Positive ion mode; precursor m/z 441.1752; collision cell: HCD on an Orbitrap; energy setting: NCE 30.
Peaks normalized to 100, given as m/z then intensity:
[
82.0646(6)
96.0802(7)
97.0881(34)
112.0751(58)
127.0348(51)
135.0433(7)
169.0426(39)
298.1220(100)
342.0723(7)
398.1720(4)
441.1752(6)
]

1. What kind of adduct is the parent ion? [M+H]+
2. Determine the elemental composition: C20H26F2N4O3S
3. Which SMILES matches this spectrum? Fc1cc(F)ccc1CNC(=O)c1cn(CCC)nc1S(=O)(=O)N1CCC(C)CC1
4. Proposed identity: N-[(2,4-DIFLUOROPHENYL)METHYL]-3-[(4-METHYLPIPERIDIN-1-YL)SULFONYL]-1-PROPYL-1H-PYRAZOLE-4-CARBOXAMIDE
